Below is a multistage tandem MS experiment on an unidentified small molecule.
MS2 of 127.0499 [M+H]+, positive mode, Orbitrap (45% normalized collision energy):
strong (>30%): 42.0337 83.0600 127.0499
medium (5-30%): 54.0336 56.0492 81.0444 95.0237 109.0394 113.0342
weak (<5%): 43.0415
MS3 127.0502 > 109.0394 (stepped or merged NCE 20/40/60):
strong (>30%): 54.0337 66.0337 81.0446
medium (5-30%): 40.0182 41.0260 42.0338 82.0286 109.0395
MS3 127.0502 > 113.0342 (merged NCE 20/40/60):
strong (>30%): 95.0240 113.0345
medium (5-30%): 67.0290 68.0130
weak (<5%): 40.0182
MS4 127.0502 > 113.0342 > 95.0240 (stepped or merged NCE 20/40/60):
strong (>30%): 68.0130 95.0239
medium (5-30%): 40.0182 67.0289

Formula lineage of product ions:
C5H7N2O2+ -(H2O)-> C5H5N2O+
C5H7N2O2+ -(CH2)-> C4H5N2O2+ -(H2O)-> C4H3N2O+
What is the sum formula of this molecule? C5H6N2O2
Structure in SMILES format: Cn1cncc1C(=O)O
